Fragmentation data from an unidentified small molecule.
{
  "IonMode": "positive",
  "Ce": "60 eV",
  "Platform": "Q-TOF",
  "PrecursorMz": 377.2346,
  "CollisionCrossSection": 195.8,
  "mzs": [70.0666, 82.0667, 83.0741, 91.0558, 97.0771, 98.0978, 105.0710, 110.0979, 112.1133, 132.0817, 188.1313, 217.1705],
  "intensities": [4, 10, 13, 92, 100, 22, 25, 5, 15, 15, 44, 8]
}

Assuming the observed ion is [M+H]+, M is 377.2346 - 1.0073 = 376.2273 Da.
formula_candidates=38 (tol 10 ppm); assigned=C23H28N4O; error=+2.7 ppm; rdbe=12
Fragment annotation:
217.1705 C14H21N2+, loss of C9H8N2O
188.1313 C12H16N2+, loss of C11H13N2O
132.0817 C9H10N+, loss of C14H19N3O
112.1133 C7H14N+, loss of C16H15N3O
105.0710 C8H9+, loss of C15H20N4O
98.0978 C6H12N+, loss of C17H17N3O
91.0558 C7H7+, loss of C16H22N4O; benzyl/tropylium
83.0741 C5H9N+, loss of C18H20N3O
82.0667 C5H8N+, loss of C18H21N3O
Cleavage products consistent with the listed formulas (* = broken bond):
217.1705 *CN1CCN(Cc2ccccc2)C(CC)C1
132.0817 *CCN(*)Cc1ccccc1
91.0558 *Cc1ccccc1
The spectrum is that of 2-[2-(4-benzyl-3-ethylpiperazin-1-yl)ethyl]-3,4-dihydroquinazolin-4-one, C23H28N4O, SMILES CCC1CN(CCc2nc3ccccc3c(=O)[nH]2)CCN1Cc1ccccc1.
